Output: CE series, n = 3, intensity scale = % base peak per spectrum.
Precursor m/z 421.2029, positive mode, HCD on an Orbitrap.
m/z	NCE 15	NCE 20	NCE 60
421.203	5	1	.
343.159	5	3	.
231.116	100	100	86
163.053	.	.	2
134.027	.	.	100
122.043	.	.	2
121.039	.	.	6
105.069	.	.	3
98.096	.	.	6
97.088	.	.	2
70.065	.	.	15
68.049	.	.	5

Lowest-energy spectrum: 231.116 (C10H19N2O2S+) on top. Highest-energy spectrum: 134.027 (C4H8NO2S+) on top.
{"adduct": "[M+H]+", "fragments": "231.116 C10H19N2O2S+, 134.027 C4H8NO2S+, 70.065 C4H8N+", "formula": "C19H28N6O3S", "smiles": "O(CC1CCN(S(=O)(=O)N2CCCC2)CC1)c1cc(-n2nc(C)cc2C)ncn1"}
